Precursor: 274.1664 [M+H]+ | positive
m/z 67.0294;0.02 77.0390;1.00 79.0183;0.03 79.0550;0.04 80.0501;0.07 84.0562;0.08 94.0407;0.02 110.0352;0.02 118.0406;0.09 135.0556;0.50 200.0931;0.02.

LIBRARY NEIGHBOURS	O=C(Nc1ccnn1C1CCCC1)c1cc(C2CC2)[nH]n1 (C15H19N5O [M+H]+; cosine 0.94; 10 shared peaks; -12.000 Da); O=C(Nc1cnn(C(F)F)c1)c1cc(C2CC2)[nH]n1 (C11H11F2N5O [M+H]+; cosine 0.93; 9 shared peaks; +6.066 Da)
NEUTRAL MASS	273.1590
FORMULA	C14H19N5O
FRAGMENTS	135.0556 C7H7N2O+; 118.0406 C6H4N3+; 84.0562 C3H6N3+
SMILES	C1(c2cc(C(=O)Nc3ccnn3CC(C)C)n[nH]2)CC1
INSTRUMENT	Bruker timsTOF Pro 2
COLLISION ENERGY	60 eV
CCS	169.4
